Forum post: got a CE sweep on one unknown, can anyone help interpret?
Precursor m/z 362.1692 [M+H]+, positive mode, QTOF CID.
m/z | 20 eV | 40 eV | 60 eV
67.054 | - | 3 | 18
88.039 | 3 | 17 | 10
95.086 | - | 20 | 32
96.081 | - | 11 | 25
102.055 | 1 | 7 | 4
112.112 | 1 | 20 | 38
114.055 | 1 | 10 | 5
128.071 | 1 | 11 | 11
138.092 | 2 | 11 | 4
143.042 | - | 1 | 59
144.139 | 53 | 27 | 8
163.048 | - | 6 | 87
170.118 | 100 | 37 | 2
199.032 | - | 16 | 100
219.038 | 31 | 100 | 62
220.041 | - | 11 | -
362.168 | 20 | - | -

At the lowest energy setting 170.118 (C9H16NO2+) is the base peak; at the highest, 199.032 (C8H5F2N2O2+) is.
1. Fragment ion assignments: 219.038 C8H6F3N2O2+, 199.032 C8H5F2N2O2+, 170.118 C9H16NO2+, 163.048 C6H6F3N2+, 144.139 C8H18NO+, 143.042 C6H5F2N2+, 112.112 C7H14N+, 96.081 C6H10N+
2. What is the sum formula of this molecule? C16H22F3N3O3
3. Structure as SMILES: COCC1(C)CCN(C(=O)Nc2cccn(CC(F)(F)F)c2=O)CC1
